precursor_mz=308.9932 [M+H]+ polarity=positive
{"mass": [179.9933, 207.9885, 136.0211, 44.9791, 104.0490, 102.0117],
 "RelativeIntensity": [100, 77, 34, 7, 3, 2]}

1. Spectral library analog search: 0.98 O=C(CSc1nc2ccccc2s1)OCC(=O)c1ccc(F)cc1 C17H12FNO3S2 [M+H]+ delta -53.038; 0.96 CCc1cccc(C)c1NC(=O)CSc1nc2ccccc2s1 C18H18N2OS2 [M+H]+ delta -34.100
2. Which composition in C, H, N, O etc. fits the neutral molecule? C11H8N4OS3
3. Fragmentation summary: 207.9885 C9H6NOS2+, 179.9933 C8H6NS2+, 136.0211 C7H6NS+, 44.9791 CHS+
4. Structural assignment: O=C(CSc1nc2ccccc2s1)Nc1nncs1
5. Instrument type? Orbitrap ID-X
6. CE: merged NCE 20/30/60
